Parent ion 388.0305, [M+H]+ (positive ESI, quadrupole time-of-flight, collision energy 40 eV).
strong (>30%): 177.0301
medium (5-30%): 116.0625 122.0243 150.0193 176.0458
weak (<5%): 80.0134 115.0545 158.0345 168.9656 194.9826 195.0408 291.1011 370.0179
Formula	C17H14BrN3O3
Smiles	c1cc(Br)ccc1C1CC1NC(=O)c1c(C)oc2nc[nH]c(=O)c12
